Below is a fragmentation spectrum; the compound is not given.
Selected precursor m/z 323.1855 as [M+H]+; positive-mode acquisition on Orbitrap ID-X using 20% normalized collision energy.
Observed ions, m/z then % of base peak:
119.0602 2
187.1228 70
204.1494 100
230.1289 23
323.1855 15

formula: C19H22N4O
smiles: CCC(C)C(NC(=O)Nc1ccccc1)c1nc2ccccc2[nH]1
